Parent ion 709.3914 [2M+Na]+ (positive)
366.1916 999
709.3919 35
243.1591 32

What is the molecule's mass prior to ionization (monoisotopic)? 343.2008. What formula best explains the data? C18H25N5O2. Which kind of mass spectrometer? Bruker timsTOF Pro 2. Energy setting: stepped 20/40/60 eV. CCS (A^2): 265.2.
